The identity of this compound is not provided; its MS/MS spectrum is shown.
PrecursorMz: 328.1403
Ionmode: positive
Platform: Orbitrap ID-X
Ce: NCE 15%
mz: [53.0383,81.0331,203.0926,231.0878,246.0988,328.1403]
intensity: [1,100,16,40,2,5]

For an [M+H]+ ion, the uncharged species has mass 328.1403 - 1.0073 = 327.1330 Da.
Exam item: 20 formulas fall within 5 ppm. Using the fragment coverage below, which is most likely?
C16H17N5O3 -0.4 ppm, 100%
C16H25NO2S2 +1.1 ppm, 100%
C11H18ClN9O +2.3 ppm, 100%
C10H18N9O2P +2.8 ppm, 100%
Tie-break: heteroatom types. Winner C16H17N5O3 (-0.4 ppm, RDBE 11); runner-up C16H25NO2S2 needs more element kinds.
Explained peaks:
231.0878 C11H11N4O2+, loss of C5H7NO
203.0926 C10H11N4O+, loss of C6H7NO2
81.0331 C5H5O+, loss of C11H13N5O2
It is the C16H17N5O3 compound drawn as O=C(Cn1ncn2nc3c(c2c1=O)CCCC3)NCc1ccco1.
Alternative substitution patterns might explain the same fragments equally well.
